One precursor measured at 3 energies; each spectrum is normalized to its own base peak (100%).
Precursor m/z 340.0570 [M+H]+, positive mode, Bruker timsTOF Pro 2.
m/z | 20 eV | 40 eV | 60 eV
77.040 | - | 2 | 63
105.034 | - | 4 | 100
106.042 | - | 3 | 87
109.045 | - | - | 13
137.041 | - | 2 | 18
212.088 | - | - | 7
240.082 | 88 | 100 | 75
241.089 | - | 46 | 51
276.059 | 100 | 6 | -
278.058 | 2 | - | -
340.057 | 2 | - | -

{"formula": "C16H15ClFNO2S", "smiles": "Cc1ccc(F)c(C(=O)Nc2cc(CS(C)=O)ccc2Cl)c1"}
